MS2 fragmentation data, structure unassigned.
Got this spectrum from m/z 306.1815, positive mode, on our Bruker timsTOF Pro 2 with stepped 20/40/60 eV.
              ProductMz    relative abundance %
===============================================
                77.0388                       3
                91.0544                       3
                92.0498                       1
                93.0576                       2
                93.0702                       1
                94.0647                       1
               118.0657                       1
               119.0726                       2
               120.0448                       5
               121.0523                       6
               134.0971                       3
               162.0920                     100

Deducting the [M+H]+ adduct from the precursor gives 306.1815 - 1.0073 = 305.1742 Da.
Within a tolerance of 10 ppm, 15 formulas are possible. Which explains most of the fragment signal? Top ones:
C16H23N3O3 +0.9 ppm, 98%
C9H20FN9O2 +6.0 ppm, 93%
C12H19N9O +9.7 ppm, 98%
Peak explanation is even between C16H23N3O3 and C12H19N9O. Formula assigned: C16H23N3O3 (+0.9 ppm, RDBE 7).
So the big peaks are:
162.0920 C10H12NO+, loss of C6H12N2O2
121.0523 C7H7NO+, loss of C9H17N2O2
120.0448 C7H6NO+, loss of C9H18N2O2
Answer: C16H23N3O3, Cc1cc(C(=O)N2CCCC(O)(C(N)=O)C2)c(C)n1C1CC1
